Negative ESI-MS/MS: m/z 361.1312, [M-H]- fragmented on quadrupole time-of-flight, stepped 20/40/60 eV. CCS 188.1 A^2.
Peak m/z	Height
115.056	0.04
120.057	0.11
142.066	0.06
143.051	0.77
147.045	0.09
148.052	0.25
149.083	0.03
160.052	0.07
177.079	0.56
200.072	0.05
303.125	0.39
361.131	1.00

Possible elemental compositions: C20H18N4O3 (+1.6 ppm), C10H16F2N10O3 (+2.7 ppm), C13H26F3N2O2PS (-5.5 ppm), C10H22N10OS2 (-9.6 ppm); 96 CHNOPSFCl formulas within 10 ppm
Neutral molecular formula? C20H18N4O3
Top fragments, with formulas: 177.079 C8H9N4O-, 148.052 C7H6N3O-, 143.051 C10H7O-
If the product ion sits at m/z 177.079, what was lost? C12H8O2
Report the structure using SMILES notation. O=C(COc1ccc2ccccc2c1)NCCc1nnc(-c2ccco2)[nH]1
